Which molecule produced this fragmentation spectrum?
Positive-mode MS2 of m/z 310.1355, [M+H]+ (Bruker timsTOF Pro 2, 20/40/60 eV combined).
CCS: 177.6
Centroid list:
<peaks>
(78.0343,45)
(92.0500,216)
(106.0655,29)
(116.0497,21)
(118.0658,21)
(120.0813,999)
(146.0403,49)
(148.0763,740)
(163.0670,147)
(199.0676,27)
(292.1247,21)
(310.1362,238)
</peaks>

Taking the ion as [M+H]+, the neutral mass is 310.1355 - 1.0073 = 309.1282 Da.
33 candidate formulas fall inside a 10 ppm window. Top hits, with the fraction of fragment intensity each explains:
C18H16FN3O +1.6 ppm, 100%
C15H17F2N3O2 -2.1 ppm, 99%
C13H19N5O2S +7.4 ppm, 100%
Spectrum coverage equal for C18H16FN3O and C13H19N5O2S. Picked C18H16FN3O, +1.6 ppm, RDBE 12.
Diagnostic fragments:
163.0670 C9H8FN2+, loss of C9H9NO
148.0763 C9H10NO+, loss of C9H7FN2
146.0403 C9H5FN+, loss of C9H12N2O
120.0813 C8H10N+, loss of C10H7FN2O
92.0500 C6H6N+, loss of C12H11FN2O
Fragments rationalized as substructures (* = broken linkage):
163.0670 *Nc1cnc2c(F)cccc2c1
148.0763 *C(=O)CCCc1ccccn1
146.0403 *c1cnc2c(F)cccc2c1
120.0813 *CCCc1ccccn1
Taken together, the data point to C(CC(=O)Nc1cnc2c(F)cccc2c1)Cc1ccccn1 (C18H16FN3O).
